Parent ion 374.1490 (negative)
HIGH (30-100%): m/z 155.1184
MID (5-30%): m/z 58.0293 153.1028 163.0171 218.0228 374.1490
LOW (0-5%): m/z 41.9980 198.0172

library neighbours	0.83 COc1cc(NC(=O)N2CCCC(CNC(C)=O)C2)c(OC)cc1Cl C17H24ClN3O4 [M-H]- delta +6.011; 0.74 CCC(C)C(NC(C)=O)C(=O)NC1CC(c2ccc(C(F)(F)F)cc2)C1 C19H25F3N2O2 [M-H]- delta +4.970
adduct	[M-H]-
formula	C17H21F4N3O2
fragments	163.0171 C7H3F4-, 155.1184 C8H15N2O-, 153.1028 C8H13N2O-, 58.0293 C2H4NO-, 41.9980 CNO-
smiles	CC(=O)NCC1CCN(C(=O)NCc2ccc(F)cc2C(F)(F)F)CC1
instrument	Orbitrap ID-X
collision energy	merged NCE 20/30/60
